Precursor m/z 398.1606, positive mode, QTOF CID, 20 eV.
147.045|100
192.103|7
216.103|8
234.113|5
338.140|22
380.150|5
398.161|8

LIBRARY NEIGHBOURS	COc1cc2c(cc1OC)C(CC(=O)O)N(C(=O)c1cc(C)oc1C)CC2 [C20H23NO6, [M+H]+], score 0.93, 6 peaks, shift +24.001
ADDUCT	[M+H]+
CANDIDATE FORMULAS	C17H26F3NO4S (-0.4 ppm), C22H23NO6 (+2.0 ppm), C13H25F5N3O3P (-5.2 ppm), C11H25ClN9O3P (+6.7 ppm); 107 CHNOPSFCl formulas within 10 ppm
FORMULA	C22H23NO6
SMILES	COc1cc2c(cc1OC)C(CC(=O)O)N(C(=O)c1ccc3c(c1)CCO3)CC2
